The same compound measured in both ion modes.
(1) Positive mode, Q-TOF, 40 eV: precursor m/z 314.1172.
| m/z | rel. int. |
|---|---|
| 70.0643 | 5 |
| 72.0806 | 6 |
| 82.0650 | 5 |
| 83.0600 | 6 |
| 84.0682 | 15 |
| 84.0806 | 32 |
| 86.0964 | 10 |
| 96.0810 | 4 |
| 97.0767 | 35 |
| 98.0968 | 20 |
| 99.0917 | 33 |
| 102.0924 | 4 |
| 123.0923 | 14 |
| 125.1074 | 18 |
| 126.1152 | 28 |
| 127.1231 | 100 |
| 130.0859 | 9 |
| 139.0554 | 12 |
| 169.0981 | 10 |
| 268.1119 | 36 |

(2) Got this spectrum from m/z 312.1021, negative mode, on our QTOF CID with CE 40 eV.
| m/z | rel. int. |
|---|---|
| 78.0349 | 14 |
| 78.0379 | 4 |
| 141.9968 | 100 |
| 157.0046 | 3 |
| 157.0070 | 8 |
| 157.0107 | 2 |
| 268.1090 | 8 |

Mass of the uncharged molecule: 313.1099 from 314.1172 as [M+H]+; 313.1094 from 312.1021 as [M-H]-.
{"formula": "C13H19N3O4S", "fragments": "from the [M+H]+ precursor, 268.1119 C12H18N3O2S+, 127.1231 C7H15N2+, 99.0917 C5H11N2+, 97.0767 C5H9N2+, 84.0806 C5H10N+", "smiles": "CCC(C(=O)O)N1CCN(S(=O)(=O)c2cccnc2)CC1", "name": "2-[4-(pyridine-3-sulfonyl)piperazin-1-yl]butanoic acid"}
